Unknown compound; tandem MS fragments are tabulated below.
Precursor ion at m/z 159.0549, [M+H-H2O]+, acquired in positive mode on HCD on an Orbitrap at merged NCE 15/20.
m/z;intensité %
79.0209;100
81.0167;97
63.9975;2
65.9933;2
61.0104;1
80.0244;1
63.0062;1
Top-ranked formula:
C9H8N2O2
Enter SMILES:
Cc1nc2c(C(=O)O)cccc2[nH]1
